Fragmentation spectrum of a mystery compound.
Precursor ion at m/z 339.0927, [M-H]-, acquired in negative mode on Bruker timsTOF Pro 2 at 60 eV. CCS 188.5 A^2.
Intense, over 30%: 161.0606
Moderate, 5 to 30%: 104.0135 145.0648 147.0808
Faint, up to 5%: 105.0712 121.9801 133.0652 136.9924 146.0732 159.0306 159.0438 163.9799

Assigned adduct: [M-H]-. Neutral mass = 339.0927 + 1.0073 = 340.1000 Da.
formula_candidates=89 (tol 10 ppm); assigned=C17H16N4O2S; error=+1.7 ppm; rdbe=12
Working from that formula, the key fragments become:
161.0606 C10H9O2-, loss of C7H6N4S
147.0808 C10H11O-, loss of C7H4N4OS
145.0648 C10H9O-, loss of C7H6N4OS
136.9924 C4HN4S-, loss of C13H14O2
105.0712 C8H9-, loss of C9H6N4O2S
Pieces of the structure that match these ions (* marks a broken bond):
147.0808 *C1COc2cc(C)c(C)cc21
145.0648 *C1COc2cc(C)c(C)cc21
105.0712 *c1cc(C)c(C)cc1*
The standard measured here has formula C17H16N4O2S and structure O1CC(C(=O)Nc2nc3n(c2C#N)CCS3)c2cc(C)c(C)cc21.
